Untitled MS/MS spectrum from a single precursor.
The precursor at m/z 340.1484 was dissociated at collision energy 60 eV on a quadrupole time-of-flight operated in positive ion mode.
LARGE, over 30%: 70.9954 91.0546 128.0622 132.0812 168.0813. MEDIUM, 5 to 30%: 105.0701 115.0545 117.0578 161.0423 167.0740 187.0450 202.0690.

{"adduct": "[M+H]+", "formula": "C19H21N3OS", "smiles": "C(#N)C1(C(=O)NCc2csc(CCc3ccccc3)n2)CCCC1"}
